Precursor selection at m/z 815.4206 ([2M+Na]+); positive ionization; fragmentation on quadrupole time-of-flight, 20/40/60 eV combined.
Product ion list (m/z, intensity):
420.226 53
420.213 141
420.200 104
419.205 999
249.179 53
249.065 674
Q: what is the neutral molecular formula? C22H28N4O3. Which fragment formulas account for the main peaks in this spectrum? 419.205 C22H28N4NaO3+, 249.065 C15H9N2O2+. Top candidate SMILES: O=C(Nc1cccn(Cc2ccccc2)c1=O)N1CCC(CN2CCOCC2)C1. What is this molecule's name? N-(1-benzyl-2-oxo-1,2-dihydropyridin-3-yl)-3-[(morpholin-4-yl)methyl]pyrrolidine-1-carboxamide.
